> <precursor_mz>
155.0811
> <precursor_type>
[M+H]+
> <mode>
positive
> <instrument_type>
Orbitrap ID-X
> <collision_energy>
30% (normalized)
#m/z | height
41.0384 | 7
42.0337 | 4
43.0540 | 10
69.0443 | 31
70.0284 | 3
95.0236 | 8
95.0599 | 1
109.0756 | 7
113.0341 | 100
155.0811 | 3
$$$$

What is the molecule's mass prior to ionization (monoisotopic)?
154.0742
Which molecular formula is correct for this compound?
C7H10N2O2
Which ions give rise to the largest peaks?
113.0341 C4H5N2O2+, 109.0756 C6H9N2+, 95.0236 C4H3N2O+, 69.0443 C3H5N2+, 43.0540 C3H7+
Functional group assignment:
carboxylic acid, pyrazole
Report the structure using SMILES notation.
CC(C)n1cc(C(=O)O)cn1
